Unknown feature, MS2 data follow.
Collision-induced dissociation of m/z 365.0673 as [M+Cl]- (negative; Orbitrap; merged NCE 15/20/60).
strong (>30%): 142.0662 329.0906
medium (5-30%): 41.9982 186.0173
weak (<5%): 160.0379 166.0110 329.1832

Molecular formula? C18H13F3N2O
Top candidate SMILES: c1ccc2nc(C)c(C(=O)Nc3ccc(C(F)(F)F)cc3)cc2c1
